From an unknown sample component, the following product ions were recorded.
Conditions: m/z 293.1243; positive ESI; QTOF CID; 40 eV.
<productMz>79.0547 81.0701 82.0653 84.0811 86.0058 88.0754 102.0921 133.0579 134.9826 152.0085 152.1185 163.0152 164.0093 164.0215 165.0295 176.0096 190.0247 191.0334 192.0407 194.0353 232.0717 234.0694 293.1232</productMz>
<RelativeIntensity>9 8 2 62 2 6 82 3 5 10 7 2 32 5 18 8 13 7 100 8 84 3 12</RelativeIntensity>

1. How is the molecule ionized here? [M+H]+
2. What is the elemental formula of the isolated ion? C11H19F2N4OS+
3. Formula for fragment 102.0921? C5H12NO+
4. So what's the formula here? C11H18F2N4OS
5. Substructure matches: alcohol, tertiary amine, aniline nitrogen, piperazine
6. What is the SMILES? CC1CN(c2nnc(C(F)F)s2)CC(C)N1CCO
